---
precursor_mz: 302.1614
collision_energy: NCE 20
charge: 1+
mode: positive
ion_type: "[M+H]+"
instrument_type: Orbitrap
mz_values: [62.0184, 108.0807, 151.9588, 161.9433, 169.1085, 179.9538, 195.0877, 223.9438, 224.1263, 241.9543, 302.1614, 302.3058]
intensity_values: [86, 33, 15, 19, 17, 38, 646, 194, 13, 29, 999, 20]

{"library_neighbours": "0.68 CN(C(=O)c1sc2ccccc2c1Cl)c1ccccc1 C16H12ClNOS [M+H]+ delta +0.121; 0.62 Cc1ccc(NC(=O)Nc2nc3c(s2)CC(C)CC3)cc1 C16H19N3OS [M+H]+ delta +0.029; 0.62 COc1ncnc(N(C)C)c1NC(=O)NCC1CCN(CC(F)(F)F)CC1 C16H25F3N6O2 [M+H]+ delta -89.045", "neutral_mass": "301.1539", "formula": "C15H19N5O2", "fragments": "195.0877 C8H11N4O2+, 108.0807 C7H10N+", "smiles": "COc1ncc(NC(=O)Nc2cccc(C)c2)c(N(C)C)n1"}
